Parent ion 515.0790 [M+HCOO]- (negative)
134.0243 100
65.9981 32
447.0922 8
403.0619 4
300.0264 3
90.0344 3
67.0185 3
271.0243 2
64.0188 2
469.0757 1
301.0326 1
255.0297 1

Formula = C20H12F6N4O3
Precursor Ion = C21H13F6N4O5-
Rdbe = 14
Smiles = O=C(Nc1cnn(Cc2ccc(C(F)(F)F)cc2C(F)(F)F)c1)c1cc(-c2ccco2)on1
Name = Ceapin-A7
Instrument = Orbitrap ID-X
Collision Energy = merged NCE 15/20/60
